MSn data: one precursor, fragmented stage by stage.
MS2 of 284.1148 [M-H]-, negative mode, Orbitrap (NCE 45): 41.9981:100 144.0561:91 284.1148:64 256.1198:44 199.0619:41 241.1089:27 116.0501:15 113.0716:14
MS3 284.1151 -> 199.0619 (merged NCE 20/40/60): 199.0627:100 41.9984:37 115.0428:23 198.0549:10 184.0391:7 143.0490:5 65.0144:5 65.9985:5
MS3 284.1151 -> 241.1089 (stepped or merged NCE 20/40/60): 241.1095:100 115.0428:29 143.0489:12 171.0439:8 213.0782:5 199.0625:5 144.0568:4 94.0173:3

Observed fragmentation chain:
C14H14N5O2- -(C4H7NO)-> C10H7N4O-
C14H14N5O2- -(CHNO)-> C13H13N4O-
1. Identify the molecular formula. C14H15N5O2
2. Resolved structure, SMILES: c1cnccc1-c1[nH]ncc1C(=O)N1CCCNC(=O)C1
